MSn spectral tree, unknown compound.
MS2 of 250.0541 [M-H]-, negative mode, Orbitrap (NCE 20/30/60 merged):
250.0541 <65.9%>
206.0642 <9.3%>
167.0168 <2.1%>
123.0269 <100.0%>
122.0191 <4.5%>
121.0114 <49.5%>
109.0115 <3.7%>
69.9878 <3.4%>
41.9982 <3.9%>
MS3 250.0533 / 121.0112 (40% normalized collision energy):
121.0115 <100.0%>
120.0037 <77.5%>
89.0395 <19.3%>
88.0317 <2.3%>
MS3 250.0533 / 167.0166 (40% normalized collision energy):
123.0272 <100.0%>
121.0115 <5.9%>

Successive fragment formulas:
C12H12NO3S-, minus C5H7NO3 gives C7H5S-
Question: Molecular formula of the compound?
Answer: C12H13NO3S
Question: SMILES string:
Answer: C1(NC(=O)c2cc3c(s2)CCC3)(C(=O)O)CC1
